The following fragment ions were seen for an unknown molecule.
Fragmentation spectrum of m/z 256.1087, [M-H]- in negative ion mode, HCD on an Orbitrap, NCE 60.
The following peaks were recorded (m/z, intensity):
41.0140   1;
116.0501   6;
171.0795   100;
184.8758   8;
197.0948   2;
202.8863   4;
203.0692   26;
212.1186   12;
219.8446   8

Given [M-H]-, one obtains M = 256.1087 + 1.0073 = 257.1160 Da.
7 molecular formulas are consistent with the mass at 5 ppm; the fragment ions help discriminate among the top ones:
C9H16ClN7 +1.6 ppm, 4%
C14H15N3O2 -1.8 ppm, 88%
C6H17ClFN7O -2.9 ppm, 20%
C9H15F4N3O +3.3 ppm, 62%
C7H12FN9O +4.2 ppm, 65%
Second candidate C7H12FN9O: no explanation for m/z 212.1186. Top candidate C14H15N3O2: C13H14N3-.
Of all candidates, C14H15N3O2 explains the product ions best (-1.8 ppm, RDBE 9).
My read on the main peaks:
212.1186 C13H14N3-, loss of carbon dioxide (CO2)
171.0795 C10H9N3-, loss of C4H5O2
For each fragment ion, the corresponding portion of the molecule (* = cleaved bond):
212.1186 *C1CCc2nnc(-c3cccc(C)c3)n2C1
So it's Cc1cccc(-c2nnc3n2CC(C(=O)O)CC3)c1, which fits C14H15N3O2.
